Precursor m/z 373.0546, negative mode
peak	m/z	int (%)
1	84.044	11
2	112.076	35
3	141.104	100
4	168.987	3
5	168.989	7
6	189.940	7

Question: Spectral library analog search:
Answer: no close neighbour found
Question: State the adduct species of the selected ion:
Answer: [M-H]-
Question: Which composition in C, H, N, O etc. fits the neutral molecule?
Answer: C16H20Cl2N2O2S
Question: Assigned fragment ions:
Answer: 189.940 C7H4Cl2S-, 168.989 C8H6ClS-, 141.104 C7H13N2O-, 112.076 C6H10NO-, 84.044 C4H6NO-
Question: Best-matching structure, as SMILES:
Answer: CC(=O)N1CCC(NC(=O)CSCc2ccc(Cl)cc2Cl)CC1
Question: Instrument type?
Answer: Bruker timsTOF Pro 2
Question: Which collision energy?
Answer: 60 eV
Question: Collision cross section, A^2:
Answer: 190.0
